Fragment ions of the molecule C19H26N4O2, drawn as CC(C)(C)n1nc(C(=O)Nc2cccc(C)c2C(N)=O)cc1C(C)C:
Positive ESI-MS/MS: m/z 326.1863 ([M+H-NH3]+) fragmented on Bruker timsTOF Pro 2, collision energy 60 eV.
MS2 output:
Intense [> 30 %]: m/z 137.0718
Moderate [5–30 %]: m/z 94.0530 / 106.0663 / 122.0482 / 134.0610
Faint [≤ 5 %]: m/z 77.0388 / 79.0544 / 95.0244 / 104.0500 / 160.0397
Collision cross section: 183.6
